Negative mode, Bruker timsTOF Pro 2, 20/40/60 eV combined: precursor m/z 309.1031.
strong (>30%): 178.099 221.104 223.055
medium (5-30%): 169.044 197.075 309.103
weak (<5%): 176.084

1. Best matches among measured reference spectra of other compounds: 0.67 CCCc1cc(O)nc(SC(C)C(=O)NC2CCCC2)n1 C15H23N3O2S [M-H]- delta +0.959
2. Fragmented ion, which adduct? [M-H]-
3. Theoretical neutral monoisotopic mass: 310.1100
4. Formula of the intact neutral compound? C13H18N4O3S
5. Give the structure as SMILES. CCCc1cc(O)nc(SC(C)C(=O)N2CCNC2=O)n1
